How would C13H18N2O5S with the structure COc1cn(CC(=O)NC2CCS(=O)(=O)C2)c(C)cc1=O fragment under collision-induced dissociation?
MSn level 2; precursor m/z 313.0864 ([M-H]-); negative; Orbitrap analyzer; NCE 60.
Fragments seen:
<masses>178.0496 163.0265 138.0551 137.0712 123.0318 122.0478 78.9852 64.9698 63.9618</masses>
<heights>6 7 5 22 32 100 33 3 59</heights>
